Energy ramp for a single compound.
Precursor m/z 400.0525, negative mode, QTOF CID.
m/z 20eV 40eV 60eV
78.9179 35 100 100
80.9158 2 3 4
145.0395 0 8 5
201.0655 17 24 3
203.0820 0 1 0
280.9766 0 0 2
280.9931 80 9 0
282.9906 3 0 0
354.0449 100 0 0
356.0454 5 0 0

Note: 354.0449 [C14H17BrN3O3-] is the top peak at low CE, replaced by 78.9179 [Br-] once the energy is high.
adduct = [M+HCOO]-
fragments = 354.0449 C14H17BrN3O3-; 280.9931 C11H10BrN2O2-; 201.0655 C11H9N2O2-; 78.9179 Br-
formula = C14H18BrN3O3
smiles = CNC(=O)CC1(O)CCCN(C(=O)c2ccncc2Br)C1
